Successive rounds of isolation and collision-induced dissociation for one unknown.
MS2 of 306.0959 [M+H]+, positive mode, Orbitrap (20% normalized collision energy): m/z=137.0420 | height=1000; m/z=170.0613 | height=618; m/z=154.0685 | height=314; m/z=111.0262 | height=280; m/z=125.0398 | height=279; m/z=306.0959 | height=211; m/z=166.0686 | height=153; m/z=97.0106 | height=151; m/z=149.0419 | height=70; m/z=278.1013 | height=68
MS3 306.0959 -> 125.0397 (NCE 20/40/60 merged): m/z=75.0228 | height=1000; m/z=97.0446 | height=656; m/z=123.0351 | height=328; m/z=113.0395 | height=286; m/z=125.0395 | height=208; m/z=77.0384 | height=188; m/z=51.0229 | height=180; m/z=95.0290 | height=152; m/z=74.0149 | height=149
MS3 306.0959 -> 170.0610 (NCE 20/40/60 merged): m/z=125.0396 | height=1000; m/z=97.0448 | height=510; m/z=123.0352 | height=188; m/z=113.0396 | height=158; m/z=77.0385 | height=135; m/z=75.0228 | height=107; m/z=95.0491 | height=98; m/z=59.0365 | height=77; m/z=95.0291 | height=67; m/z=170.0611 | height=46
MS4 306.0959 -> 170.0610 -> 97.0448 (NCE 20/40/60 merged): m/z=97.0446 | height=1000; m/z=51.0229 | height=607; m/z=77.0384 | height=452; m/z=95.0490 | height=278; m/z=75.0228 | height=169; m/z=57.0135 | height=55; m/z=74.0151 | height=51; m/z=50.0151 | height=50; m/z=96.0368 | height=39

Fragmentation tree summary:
C16H17FNO2S+ -(C9H11NOS)-> C7H6FO+
C16H17FNO2S+ -(C8H8S)-> C8H9FNO2+ -(C2H3NO2)-> C6H6F+
Question: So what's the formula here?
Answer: C16H16FNO2S
Question: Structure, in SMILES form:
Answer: O=C(COc1ccccc1F)NCC1(c2cccs2)CC1
